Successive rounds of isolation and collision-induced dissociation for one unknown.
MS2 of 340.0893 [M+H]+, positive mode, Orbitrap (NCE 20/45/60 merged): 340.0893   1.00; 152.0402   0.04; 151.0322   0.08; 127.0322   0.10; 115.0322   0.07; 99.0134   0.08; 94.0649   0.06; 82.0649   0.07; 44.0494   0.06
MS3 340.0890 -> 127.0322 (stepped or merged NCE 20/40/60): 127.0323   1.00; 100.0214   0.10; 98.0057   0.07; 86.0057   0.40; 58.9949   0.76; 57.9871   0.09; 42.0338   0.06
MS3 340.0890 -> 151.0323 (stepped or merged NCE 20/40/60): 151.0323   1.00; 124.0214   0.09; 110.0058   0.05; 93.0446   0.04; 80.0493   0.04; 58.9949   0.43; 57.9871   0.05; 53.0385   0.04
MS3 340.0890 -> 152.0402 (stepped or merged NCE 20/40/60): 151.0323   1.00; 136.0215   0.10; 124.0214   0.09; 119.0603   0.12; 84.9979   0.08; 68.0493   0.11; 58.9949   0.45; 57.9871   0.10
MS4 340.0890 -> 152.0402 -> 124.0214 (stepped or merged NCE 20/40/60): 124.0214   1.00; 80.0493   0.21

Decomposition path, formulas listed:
C13H18N5O2S2+ -(C8H11N3O2S)-> C5H7N2S+
C13H18N5O2S2+ -(C6H11N3O2S)-> C7H7N2S+
C13H18N5O2S2+ -(C6H10N3O2S)-> C7H8N2S+ -(CH2N)-> C6H6NS+
1. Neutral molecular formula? C13H17N5O2S2
2. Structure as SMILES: Cn1ccnc1S(=O)(=O)N1CC2CN(c3nccs3)CC2C1
3. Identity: 2-{5-[(1-methyl-1H-imidazol-2-yl)sulfonyl]-octahydropyrrolo[3,4-c]pyrrol-2-yl}-1,3-thiazole
